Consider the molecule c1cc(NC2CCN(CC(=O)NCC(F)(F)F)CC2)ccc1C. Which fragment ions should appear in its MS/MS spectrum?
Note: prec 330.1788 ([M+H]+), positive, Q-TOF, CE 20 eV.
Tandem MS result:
96.0814 (6) / 169.0590 (15) / 223.1060 (100) / 330.1791 (38)
